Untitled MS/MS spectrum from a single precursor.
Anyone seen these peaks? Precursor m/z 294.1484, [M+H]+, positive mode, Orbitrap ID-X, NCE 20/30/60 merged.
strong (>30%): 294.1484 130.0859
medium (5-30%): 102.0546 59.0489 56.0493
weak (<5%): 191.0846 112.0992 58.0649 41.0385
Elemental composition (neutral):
C11H23N3O4S
Tentative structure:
N1(S(C)(=O)=O)CCN(CCNC(=O)COCC)CC1
